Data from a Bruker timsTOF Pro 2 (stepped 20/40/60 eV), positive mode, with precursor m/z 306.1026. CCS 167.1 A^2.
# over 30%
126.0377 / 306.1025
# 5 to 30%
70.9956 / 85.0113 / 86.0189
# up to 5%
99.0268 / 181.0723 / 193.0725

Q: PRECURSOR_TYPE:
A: [M+H]+
Q: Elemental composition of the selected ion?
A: C13H16N5O2S+
Q: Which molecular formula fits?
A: C13H15N5O2S
Q: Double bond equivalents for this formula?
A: 9
Q: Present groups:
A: imidazole; thiazole; pyrimidine
Q: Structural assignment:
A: Cc1nc(Cn2cnc3c2c(=O)n(C)c(=O)n3C)sc1C
